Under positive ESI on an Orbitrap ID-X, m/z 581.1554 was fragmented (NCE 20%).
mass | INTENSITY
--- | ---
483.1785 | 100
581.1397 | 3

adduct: [M+H]+
candidate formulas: C23H26FN6O9P (-0.3 ppm), C27H23F6N4O2P (+3.2 ppm), C21H34ClN6O5PS2 (+4.0 ppm), C36H27F3S2 (-4.3 ppm); 420 CHNOPSFCl formulas within 5 ppm
formula: C23H26FN6O9P
fragments: 483.1785 C23H24FN6O5+
smiles: COc1cc(Nc2ncc(F)c(Nc3ccc4c(n3)N(COP(=O)(O)O)C(=O)C(C)(C)O4)n2)cc(OC)c1OC
name: Fostamatinib
